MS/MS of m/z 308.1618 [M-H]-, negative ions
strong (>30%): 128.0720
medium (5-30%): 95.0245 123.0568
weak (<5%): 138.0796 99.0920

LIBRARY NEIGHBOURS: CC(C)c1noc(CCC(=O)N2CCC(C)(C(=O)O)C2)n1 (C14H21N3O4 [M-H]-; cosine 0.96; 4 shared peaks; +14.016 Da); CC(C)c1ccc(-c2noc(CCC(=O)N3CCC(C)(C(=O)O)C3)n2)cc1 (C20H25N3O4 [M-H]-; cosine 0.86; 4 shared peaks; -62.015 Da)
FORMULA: C15H23N3O4
FRAGMENTS: 128.0720 C6H10NO2-; 123.0568 C6H7N2O-; 95.0245 C4H3N2O-
SMILES: CC1(C(=O)O)CCN(C(=O)CCc2nc(C(C)(C)C)no2)C1
INSTRUMENT: Bruker timsTOF Pro 2
COLLISION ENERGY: 40 eV
CCS: 196.9
